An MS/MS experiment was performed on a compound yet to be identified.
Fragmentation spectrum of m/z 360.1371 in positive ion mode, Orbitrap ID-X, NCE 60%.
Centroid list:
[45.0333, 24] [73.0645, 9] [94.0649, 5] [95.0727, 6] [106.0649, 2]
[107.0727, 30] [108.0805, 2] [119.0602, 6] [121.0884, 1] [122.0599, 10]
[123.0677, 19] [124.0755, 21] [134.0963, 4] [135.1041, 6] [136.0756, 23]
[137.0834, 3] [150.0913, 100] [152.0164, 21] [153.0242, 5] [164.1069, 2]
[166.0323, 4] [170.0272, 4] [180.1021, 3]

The [M+H]+ assignment implies a neutral mass of 360.1371 - 1.0073 = 359.1298 Da.
Accurate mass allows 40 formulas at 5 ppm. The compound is C18H21N3O3S (-1.5 ppm, 10 rings plus double bonds).
Peak-by-peak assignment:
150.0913 C9H12NO+, loss of C9H10N2O2S
136.0756 C8H10NO+, loss of C10H12N2O2S
124.0755 C7H10NO+, loss of C11H12N2O2S
107.0727 C7H9N+, loss of C11H13N2O3S
45.0333 C2H5O+, loss of C16H17N3O2S
Likely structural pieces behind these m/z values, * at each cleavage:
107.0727 *Cc1nccc(*)c1C
The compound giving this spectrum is Rabeprazole, C18H21N3O3S, SMILES COCCCOc1ccnc(C[S+]([O-])c2nc3ccccc3[nH]2)c1C.
Into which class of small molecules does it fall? Benzimidazoles / Sulfinylbenzimidazoles
